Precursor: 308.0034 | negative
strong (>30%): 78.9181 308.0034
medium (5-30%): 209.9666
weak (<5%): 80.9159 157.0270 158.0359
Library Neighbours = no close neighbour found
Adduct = [M-H]-
Formula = C12H12BrN3O2
Fragments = 209.9666 C7H5BrN3-; 78.9181 Br-
Diagnostic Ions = 78.9181 = bromide
Smiles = O=C(Nc1ncc2[nH]ccc2c1Br)C1CCCO1
Instrument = Bruker timsTOF Pro 2
Collision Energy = 20/40/60 eV combined
Ccs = 168.1
